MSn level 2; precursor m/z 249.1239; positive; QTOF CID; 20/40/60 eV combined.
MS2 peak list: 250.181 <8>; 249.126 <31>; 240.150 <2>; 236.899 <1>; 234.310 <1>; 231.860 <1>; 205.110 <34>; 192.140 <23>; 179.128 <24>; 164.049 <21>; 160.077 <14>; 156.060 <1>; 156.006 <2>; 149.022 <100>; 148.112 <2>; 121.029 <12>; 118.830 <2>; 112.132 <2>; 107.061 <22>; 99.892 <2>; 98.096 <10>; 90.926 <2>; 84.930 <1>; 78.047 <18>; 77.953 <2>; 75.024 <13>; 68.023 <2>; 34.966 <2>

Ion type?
[M+H]+
Suggest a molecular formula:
C13H16N2O3
Identified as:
3-[(2R)-2-methylpiperazine-1-carbonyl]benzoic acid
Structure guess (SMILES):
CC1CNCCN1C(=O)c1cccc(C(=O)O)c1
